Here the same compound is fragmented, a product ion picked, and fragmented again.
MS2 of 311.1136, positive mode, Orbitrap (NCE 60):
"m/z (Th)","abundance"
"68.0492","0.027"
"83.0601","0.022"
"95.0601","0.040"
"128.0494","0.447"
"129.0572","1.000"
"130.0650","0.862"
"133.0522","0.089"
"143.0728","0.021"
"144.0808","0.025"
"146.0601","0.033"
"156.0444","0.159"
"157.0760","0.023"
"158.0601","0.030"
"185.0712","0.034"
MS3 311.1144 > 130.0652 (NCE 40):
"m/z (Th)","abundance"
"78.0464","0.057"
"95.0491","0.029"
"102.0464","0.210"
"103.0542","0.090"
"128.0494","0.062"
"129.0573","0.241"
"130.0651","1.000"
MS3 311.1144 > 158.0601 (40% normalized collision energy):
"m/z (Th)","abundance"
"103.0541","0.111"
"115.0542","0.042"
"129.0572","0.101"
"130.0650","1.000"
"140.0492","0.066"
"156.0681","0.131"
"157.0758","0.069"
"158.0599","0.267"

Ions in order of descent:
C16H15N4O3+ -(C7H7N3O3)-> C9H8N+
C16H15N4O3+ -(C6H7N3O2)-> C10H8NO+
Selected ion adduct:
[M+H]+
What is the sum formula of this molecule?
C16H14N4O3
Molecular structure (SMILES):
O=C1NC(=O)N2CCN(C(=O)c3ccnc4ccccc34)CC12
